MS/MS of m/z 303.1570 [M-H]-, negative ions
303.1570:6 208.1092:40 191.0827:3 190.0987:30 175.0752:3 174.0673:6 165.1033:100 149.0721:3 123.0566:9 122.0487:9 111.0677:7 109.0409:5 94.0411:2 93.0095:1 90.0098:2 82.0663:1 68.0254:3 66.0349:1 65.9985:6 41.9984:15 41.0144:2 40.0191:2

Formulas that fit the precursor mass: C14H20N6O2 (-1.6 ppm), C9H20F4N6O (+2.6 ppm), C9H23F3N6S (-4.7 ppm), C16H29ClOS (+5.0 ppm); 10 CHNOPSFCl formulas within 5 ppm. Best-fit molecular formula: C14H20N6O2. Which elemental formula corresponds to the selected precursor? C14H19N6O2-. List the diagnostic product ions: 41.9984 = cyanate. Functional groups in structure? amide; pyrimidine. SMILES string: Cc1nc(C(C)(C)C)[nH]c(=O)c1C(=O)NC(C)c1ncn[nH]1. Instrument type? Orbitrap ID-X, MSn scans merged into one pseudo-MS2. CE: NCE 20/40/45/60 merged.
